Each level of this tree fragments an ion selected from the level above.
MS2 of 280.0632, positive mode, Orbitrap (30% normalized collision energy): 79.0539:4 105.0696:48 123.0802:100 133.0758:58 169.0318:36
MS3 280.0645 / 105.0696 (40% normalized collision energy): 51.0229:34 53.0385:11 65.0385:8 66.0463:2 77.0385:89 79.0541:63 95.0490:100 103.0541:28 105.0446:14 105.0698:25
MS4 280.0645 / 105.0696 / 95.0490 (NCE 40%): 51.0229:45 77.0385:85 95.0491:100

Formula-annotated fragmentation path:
C13H14NO4S+, minus C5H5NO4S gives C8H9+
Q: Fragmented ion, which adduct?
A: [M+H]+
Q: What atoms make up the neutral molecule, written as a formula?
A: C13H13NO4S
Q: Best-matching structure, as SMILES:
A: Cc1ccc(S(=O)(=O)NC(=O)c2ccco2)cc1C
